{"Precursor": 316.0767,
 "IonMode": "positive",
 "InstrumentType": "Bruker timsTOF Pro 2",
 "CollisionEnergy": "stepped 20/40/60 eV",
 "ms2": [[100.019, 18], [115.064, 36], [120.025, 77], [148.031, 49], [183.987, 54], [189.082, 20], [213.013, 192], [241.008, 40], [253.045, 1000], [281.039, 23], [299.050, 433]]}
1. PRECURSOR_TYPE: [M+NH4]+
2. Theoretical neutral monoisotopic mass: 298.0424
3. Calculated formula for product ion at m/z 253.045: C11H10FN2O2S+
4. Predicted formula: C12H11FN2O4S
5. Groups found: carboxylic acid, nitrile, sulfonamide, benzene ring, aryl fluoride
6. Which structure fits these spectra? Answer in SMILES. C=CCN(CC(=O)O)S(=O)(=O)c1cccc(F)c1C#N
